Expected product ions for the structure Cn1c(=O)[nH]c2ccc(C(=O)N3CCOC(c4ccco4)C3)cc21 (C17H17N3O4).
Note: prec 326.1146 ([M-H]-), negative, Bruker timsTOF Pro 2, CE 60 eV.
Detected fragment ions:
strong (>30%): 146.048 [C8H6N2O-]
medium (5-30%): 131.024 [C7H3N2O-] 132.032 145.041 [C8H5N2O-] 160.027 [C8H4N2O2-] 172.051 [C9H6N3O-]
weak (<5%): 157.027 202.062 [C10H8N3O2-]
Ion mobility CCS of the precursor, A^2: 184.2
